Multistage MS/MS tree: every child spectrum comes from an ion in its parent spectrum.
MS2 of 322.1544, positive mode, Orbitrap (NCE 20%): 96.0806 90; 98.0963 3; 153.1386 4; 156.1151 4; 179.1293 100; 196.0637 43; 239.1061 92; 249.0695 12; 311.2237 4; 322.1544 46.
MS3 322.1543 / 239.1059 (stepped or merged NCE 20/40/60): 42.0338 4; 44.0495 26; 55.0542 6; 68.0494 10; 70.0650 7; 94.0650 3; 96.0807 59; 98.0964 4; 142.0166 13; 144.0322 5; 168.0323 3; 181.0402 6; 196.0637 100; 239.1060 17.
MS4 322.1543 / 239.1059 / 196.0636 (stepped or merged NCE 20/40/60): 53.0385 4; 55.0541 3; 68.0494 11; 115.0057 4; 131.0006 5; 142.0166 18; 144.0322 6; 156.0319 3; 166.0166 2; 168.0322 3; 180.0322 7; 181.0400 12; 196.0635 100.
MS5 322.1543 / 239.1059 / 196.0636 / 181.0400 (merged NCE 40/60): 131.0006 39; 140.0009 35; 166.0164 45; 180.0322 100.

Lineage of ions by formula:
C14H21ClN7+, minus C3H5N3 gives C11H16ClN4+, minus C2H5N gives C9H11ClN3+, minus CH3 gives C8H8ClN3+
1. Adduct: [M+H]+
2. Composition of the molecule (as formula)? C14H20ClN7
3. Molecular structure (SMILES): CN(c1ncc(Cl)cn1)C1CCN(Cc2ncnn2C)CC1
